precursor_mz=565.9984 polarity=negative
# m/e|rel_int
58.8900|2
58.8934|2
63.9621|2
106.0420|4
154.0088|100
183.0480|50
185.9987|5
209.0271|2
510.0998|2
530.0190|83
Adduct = [M+Cl]-
Candidate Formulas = C15H18F5NO10S2 (-0.4 ppm), C23H18Cl2F3NO4S (+0.8 ppm), C16H14FN7O9S2 (+2.2 ppm), C24H11Cl2F4N5O (+2.5 ppm), C15H15FN9O6PS2 (-3.5 ppm); 306 CHNOPSFCl formulas within 5 ppm
Formula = C23H18Cl2F3NO4S
Precursor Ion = C23H18Cl3F3NO4S-
Fragments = 530.0190 C23H17Cl2F3NO4S-, 183.0480 C9H11O2S-
Groups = amide, sulfone, benzene ring, trifluoromethyl, aryl chloride
Smiles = CCS(=O)(=O)c1ccc(CC(=O)Nc2cc(Cl)c(-c3ccccc3OC(F)(F)F)c(Cl)c2)cc1
Instrument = Orbitrap ID-X
Collision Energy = stepped or merged NCE 15/20/60
